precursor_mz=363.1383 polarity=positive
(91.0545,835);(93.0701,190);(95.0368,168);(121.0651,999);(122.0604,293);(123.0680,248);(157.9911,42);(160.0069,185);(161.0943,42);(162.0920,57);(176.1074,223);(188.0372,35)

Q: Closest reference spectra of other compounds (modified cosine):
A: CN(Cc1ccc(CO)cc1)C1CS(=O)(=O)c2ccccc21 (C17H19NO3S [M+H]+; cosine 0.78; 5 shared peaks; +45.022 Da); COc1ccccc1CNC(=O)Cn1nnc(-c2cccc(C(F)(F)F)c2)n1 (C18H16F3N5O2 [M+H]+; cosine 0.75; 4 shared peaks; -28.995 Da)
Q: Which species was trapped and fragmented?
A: [M+H]+
Q: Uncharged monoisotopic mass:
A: 362.1300
Q: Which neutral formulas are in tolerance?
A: C14H29F2O2PS2 (-1.2 ppm), C12H21F3N2O7 (+2.6 ppm), C18H22N2O4S (+2.7 ppm), C10H19ClN10O3 (-5.5 ppm), C11H27N2O7PS (+9.3 ppm); 104 CHNOPSFCl formulas within 10 ppm
Q: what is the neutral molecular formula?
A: C18H22N2O4S
Q: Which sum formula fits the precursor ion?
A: C18H23N2O4S+
Q: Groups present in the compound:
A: methoxy, sulfonamide, benzene ring, pyridine
Q: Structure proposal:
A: c1cccc(CN(C2CC2)S(=O)(=O)c2ccc(OCC)nc2)c1OC
Q: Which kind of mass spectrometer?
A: Bruker timsTOF Pro 2
Q: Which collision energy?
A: 40 eV
Q: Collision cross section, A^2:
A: 178.1
